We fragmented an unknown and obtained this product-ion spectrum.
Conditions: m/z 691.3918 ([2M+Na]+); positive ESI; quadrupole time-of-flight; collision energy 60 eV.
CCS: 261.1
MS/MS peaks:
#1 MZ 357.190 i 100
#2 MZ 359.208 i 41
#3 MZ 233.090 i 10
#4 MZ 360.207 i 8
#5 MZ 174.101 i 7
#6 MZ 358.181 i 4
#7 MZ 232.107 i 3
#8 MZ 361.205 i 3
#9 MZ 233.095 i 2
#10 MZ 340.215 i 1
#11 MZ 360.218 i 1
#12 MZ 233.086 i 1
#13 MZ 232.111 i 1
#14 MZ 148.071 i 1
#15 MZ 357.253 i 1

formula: C17H26N4O3
smiles: CC1Cc2c(C(=O)N(C)C3(C(N)=O)CCCC3)nn(C)c2C(C)O1
